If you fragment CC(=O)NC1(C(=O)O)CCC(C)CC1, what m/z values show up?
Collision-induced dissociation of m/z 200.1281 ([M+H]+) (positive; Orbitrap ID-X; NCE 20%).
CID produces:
BIG PEAKS (above 30% of base peak): 112.112, 154.122, 158.117
SMALL PEAKS (below 5%): 182.117, 200.128
